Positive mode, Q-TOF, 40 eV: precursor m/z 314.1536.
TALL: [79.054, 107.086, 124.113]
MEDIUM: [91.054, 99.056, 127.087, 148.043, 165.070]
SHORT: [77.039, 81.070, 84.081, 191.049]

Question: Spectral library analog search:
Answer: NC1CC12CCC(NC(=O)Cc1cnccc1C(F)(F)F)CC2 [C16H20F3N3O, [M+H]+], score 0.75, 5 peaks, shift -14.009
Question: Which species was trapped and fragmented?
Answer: [M+H]+
Question: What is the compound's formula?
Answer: C14H23N3O3S
Question: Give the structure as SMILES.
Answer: O=C(NCCN1CCCS1(=O)=O)NC1C2C3CCC(C3)C12
